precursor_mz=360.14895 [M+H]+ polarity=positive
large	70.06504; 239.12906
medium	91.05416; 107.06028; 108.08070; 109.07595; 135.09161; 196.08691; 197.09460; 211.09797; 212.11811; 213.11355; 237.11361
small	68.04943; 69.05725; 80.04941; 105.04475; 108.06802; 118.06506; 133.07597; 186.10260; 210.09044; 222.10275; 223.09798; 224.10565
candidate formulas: C17H21N5O2S (+0.2 ppm), C9H23ClFN9OS (-0.6 ppm), C12H24F2N3O5P (-1.4 ppm), C14H27F2NO3S2 (+4.5 ppm); 34 CHNOPSFCl formulas within 5 ppm
formula: C17H21N5O2S
precursor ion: C17H22N5O2S+
fragments: 239.12906 C14H15N4+; 213.11355 C12H13N4+; 211.09797 C12H11N4+; 196.08691 C12H10N3+; 70.06504 C4H8N+
smiles: CS(=O)(=O)NC1CC(Nc2nc(-c3cccnc3)nc3c2CCC3)C1
instrument: Orbitrap ID-X
collision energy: NCE 60%
